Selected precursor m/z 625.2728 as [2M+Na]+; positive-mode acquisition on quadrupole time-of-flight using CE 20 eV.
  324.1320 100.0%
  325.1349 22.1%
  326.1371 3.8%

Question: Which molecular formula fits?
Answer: C16H19N3O3
